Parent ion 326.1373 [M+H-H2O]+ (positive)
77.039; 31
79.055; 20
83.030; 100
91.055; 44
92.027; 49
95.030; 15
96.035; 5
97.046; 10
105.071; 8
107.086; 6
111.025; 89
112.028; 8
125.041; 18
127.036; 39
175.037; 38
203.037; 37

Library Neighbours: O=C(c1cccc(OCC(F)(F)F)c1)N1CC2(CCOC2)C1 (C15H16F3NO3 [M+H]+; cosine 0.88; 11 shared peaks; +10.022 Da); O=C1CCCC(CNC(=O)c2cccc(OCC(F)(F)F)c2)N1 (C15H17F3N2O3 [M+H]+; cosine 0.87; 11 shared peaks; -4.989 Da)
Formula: C17H20F3NO3
Groups: amide; alcohol; benzene ring; trifluoromethyl
Smiles: O=C(NCC1(C2(O)CCC2)CC1)c1cccc(OCC(F)(F)F)c1
Instrument: Bruker timsTOF Pro 2
Collision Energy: 60 eV
Ccs: 173.8
